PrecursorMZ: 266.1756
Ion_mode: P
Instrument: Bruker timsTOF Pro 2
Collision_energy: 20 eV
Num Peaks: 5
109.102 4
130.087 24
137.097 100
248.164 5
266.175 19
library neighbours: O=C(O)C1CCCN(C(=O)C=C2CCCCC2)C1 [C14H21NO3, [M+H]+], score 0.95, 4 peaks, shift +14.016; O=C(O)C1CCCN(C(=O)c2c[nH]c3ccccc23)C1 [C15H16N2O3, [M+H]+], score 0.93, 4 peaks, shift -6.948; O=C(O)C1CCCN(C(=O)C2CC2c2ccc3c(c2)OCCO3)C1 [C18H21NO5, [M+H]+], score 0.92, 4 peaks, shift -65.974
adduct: [M+H]+
formula: C15H23NO3
fragments: 248.164 C15H22NO2+; 137.097 C9H13O+; 130.087 C6H12NO2+; 109.102 C8H13+
smiles: C1CC(=CC(=O)N2CCCC(C(=O)O)C2)CCC1C
